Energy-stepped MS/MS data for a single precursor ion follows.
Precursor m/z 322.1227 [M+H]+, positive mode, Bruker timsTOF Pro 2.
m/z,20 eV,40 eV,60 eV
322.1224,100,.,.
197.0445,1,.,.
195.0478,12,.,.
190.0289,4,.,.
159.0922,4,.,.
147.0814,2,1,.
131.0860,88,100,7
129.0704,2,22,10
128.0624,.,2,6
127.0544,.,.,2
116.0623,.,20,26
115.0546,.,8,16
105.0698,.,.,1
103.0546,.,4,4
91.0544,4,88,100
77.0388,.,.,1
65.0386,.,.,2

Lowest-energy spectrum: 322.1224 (C15H20N3O3S+) on top. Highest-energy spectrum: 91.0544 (C7H7+) on top.
Formula: C15H19N3O3S
Smiles: c1(CCC)nnc(NS(=O)(=O)c2cccc3c2CCCC3)o1
Name: N-(5-propyl-1,3,4-oxadiazol-2-yl)-5,6,7,8-tetrahydronaphthalene-1-sulfonamide
